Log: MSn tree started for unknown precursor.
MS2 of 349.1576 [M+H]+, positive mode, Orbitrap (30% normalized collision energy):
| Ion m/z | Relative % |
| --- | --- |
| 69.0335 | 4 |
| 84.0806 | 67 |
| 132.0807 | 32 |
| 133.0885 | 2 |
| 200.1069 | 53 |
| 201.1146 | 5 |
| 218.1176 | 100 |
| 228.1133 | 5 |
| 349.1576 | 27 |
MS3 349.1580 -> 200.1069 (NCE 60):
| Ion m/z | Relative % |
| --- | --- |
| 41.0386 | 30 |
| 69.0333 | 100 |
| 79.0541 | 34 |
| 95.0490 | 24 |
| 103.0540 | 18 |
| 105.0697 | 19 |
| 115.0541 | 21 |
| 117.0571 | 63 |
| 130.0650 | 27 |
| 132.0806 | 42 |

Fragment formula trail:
C18H25N2O3S+ -(C5H11NO2S)-> C13H14NO+
1. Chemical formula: C18H24N2O3S
2. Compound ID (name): 1-CYCLOPROPANECARBONYL-5-METHYL-6-(PIPERIDINE-1-SULFONYL)-2,3-DIHYDRO-1H-INDOLE
3. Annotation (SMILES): O=S(=O)(c1cc2c(cc1C)CCN2C(=O)C1CC1)N1CCCCC1
